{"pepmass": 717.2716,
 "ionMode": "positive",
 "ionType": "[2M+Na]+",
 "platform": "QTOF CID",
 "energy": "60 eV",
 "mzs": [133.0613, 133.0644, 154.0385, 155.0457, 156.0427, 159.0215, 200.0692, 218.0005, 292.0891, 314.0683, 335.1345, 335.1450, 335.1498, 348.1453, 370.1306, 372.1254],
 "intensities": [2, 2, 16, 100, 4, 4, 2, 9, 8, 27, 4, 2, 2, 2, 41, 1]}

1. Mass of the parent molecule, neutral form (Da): 347.1416
2. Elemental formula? C16H21N5O2S
3. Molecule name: N-(1H-1,3-benzodiazol-4-yl)-1-tert-butyl-3,5-dimethyl-1H-pyrazole-4-sulfonamide
4. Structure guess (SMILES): Cc1nn(C(C)(C)C)c(C)c1S(=O)(=O)Nc1cccc2[nH]cnc12
